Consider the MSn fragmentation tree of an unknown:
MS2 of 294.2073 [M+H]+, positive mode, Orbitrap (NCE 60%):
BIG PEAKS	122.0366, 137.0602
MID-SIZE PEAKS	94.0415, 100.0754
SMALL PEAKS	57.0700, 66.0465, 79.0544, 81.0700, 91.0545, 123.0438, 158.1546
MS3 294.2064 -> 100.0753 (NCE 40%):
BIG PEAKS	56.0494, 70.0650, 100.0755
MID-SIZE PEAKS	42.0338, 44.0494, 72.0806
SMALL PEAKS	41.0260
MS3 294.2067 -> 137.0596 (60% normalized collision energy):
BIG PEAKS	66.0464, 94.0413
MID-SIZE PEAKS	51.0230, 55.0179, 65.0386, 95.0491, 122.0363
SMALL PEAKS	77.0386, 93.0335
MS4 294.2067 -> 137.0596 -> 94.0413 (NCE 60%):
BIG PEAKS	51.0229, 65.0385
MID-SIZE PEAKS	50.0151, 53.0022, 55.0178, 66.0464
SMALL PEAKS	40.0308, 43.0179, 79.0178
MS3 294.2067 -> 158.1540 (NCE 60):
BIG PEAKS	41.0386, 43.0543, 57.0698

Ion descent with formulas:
C17H28NO3+ -(C12H18O2)-> C5H10NO+
C17H28NO3+ -(C9H19NO)-> C8H9O2+ -(C2H3O)-> C6H6O+
C17H28NO3+ -(C8H8O2)-> C9H20NO+
1. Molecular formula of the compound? C17H27NO3
2. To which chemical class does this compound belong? Methoxyphenols
3. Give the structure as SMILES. CCCCCCCCC(=O)NCc1ccc(O)c(OC)c1
4. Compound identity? Nonivamide
